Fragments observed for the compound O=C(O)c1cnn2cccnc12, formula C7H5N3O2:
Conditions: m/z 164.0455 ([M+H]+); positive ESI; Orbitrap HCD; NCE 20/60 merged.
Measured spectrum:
[146.0347,100], [164.0454,87], [64.0179,19], [91.0288,10], [56.0492,9], [82.0284,8], [97.0393,8], [118.0397,8], [108.0554,7], [109.0394,6], [136.0503,4], [81.0444,4]
